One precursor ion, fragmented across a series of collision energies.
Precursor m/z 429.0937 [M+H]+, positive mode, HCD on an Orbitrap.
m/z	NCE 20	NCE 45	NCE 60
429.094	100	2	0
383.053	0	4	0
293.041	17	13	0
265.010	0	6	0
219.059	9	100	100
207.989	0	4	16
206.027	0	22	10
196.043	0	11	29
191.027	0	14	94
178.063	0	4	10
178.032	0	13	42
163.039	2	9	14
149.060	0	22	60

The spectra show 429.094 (C21H21N2O4S2+) as the strongest signal at low energy, with 219.059 (C11H11N2OS+) taking its place at high energy.
Question: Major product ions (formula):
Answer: 293.041 C13H13N2O2S2+; 219.059 C11H11N2OS+; 207.989 C9H6NOS2+; 191.027 C9H7N2OS+; 178.063 C10H10O3+; 163.039 C9H7O3+; 149.060 C9H9O2+
Question: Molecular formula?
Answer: C21H20N2O4S2
Question: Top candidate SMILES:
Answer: O1CCOc2cc(C(=O)CSc3nc4sc5c(c4c(=O)n3CC)CCC5)ccc21
